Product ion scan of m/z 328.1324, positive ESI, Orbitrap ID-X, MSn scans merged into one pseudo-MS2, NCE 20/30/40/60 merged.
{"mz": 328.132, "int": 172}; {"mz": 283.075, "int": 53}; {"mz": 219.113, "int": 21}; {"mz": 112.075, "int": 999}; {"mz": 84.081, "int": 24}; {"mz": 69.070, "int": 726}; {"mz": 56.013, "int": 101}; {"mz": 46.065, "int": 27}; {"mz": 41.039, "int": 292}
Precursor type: [M+H]+
Exact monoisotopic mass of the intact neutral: 327.1253
Anyone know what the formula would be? C14H21N3O4S
From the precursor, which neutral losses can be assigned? C2H7N (dimethylamine or ethylamine) to 283.075
Identify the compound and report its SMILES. CN(C)S(=O)(=O)Nc1cccc(OC(=O)N2CCCCC2)c1
Which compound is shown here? 3-((Dimethylsulfamoyl)amino)phenyl piperidine-1-carboxylate
